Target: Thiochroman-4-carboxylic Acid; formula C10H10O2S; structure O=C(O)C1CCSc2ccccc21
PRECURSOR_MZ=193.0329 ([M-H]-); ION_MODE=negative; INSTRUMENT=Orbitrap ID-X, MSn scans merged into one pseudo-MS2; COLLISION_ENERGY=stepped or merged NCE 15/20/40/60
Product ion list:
56.9802; 30,
86.9908; 54,
109.0116; 61,
133.0114; 113,
135.0272; 321,
146.0192; 52,
147.0271; 69,
149.0427; 999,
163.0221; 560
